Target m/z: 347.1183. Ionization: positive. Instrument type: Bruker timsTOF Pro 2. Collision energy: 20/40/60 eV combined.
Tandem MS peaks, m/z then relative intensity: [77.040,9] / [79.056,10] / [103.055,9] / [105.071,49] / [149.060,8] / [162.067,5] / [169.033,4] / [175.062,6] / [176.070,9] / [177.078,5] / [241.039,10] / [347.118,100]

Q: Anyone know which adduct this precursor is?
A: [M+H]+
Q: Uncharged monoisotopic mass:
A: 346.1100
Q: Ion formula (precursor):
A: C16H19N4O3S+
Q: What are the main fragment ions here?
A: 177.078 C8H9N4O+; 175.062 C8H7N4O+; 169.033 C8H9O2S+; 162.067 C8H8N3O+; 105.071 C8H9+; 103.055 C8H7+; 77.040 C6H5+
Q: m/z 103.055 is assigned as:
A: C8H7+
Q: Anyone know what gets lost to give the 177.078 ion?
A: C8H10O2S
Q: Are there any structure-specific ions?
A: 77.040 = phenyl
Q: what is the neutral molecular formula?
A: C16H18N4O3S
Q: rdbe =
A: 10
Q: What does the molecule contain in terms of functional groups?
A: sulfonamide, benzene ring, furan
Q: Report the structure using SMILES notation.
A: Cc1ccc(S(=O)(=O)NCCc2nnc(-c3ccco3)[nH]2)c(C)c1
Q: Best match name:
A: N-{2-[5-(furan-2-yl)-4H-1,2,4-triazol-3-yl]ethyl}-2,4-dimethylbenzene-1-sulfonamide
